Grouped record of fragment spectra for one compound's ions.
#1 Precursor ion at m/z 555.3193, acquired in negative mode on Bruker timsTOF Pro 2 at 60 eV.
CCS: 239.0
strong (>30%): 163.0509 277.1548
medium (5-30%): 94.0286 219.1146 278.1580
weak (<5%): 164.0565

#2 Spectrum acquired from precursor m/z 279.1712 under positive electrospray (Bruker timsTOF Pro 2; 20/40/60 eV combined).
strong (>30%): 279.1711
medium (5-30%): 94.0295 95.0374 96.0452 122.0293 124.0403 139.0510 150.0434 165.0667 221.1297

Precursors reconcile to 278.1633 from 555.3193 as [2M-H]-, 278.1639 from 279.1712 as [M+H]+.
formula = C15H22N2O3
fragments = from the [2M-H]- precursor, 277.1548 C15H21N2O3-; 219.1146 C12H15N2O2-; 163.0509 C8H7N2O2-; 94.0286 C5H4NO-
smiles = CCC1(CC)C(NC(=O)c2cncc(O)c2)CC1OC
